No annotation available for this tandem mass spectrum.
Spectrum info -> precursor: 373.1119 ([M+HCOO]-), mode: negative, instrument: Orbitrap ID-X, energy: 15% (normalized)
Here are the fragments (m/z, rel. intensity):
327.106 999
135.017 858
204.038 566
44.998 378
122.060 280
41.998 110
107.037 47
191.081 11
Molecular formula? C14H15F3N4O2
Propose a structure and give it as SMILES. COc1cccc(NC(=O)NCCn2ccc(C(F)(F)F)n2)c1
